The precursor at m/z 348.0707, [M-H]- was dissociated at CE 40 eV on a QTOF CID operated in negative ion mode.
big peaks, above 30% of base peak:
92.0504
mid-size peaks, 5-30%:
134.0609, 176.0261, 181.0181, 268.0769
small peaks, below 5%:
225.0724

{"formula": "C17H16FNO4S", "precursor_ion": "C17H15FNO4S-", "fragments": "134.0609 C8H8NO-; 92.0504 C6H6N-", "smiles": "O=C(CS(=O)Cc1cc(F)cc2c1OCOC2)Nc1ccccc1", "name": "2-[(6-fluoro-2,4-dihydro-1,3-benzodioxin-8-yl)methanesulfinyl]-N-phenylacetamide"}
